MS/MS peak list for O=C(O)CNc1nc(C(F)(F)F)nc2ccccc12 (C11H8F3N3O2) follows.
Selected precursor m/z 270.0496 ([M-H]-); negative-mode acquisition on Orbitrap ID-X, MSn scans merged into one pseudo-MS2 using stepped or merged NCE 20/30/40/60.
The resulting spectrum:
68.9956 : 34 CF3-; 102.0349 : 8; 127.0301 : 3 C8H3N2-; 129.0457 : 14 C8H5N2-; 142.0409 : 34 C8H4N3-; 159.0362 : 9 C9H4FN2-; 179.0423 : 12 C9H5F2N2-; 199.0483 : 30 C9H6F3N2-; 206.0530 : 3 C10H6F2N3-; 210.0280 : 9 C9H3F3N3-; 226.0591 : 100 C10H7F3N3-; 270.0490 : 11 C11H7F3N3O2-
